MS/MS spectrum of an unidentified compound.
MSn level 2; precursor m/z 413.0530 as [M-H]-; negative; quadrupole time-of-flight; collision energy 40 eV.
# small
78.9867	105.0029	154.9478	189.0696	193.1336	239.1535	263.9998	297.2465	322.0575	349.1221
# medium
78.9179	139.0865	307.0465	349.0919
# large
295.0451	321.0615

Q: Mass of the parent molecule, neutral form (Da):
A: 414.0613
Q: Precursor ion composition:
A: C17H22BrN2O3S-
Q: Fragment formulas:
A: 321.0615 C15H18BrN2O-; 295.0451 C13H16BrN2O-; 78.9179 Br-
Q: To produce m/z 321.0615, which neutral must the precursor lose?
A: C2H4O2S
Q: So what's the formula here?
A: C17H23BrN2O3S
Q: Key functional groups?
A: amide; tertiary amine; benzene ring; aryl bromide
Q: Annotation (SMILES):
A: O=C(CN1CCS(=O)(=O)CC1)NC1(c2ccc(Br)cc2)CCCC1
